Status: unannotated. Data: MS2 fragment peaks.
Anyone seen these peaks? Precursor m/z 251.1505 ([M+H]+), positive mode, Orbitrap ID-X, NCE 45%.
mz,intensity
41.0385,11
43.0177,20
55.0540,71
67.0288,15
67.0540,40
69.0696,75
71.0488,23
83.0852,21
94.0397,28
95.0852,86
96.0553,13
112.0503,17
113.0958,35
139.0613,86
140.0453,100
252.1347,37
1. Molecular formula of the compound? C12H18N4O2
2. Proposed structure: CC(Nc1ccc(C(N)=O)nn1)C1CCOCC1
